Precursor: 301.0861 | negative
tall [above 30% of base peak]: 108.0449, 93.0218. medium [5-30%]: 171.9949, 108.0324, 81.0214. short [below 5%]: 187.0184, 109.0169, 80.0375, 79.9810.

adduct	[M-H]-
candidate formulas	C12H18N2O5S (-0.9 ppm), C13H19FN2OS2 (+3.6 ppm), C14H20Cl2N2O (-6.3 ppm), C16H18N2S2 (+7.4 ppm); 55 CHNOPSFCl formulas within 10 ppm
formula	C12H18N2O5S
fragments	171.9949 C5H4N2O3S-; 108.0449 C6H6NO-; 93.0218 C5H3NO-
smiles	COc1cncc(S(=O)(=O)NC(CC(C)C)C(=O)O)c1
instrument	Bruker timsTOF Pro 2
collision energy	60 eV
ccs	163.7
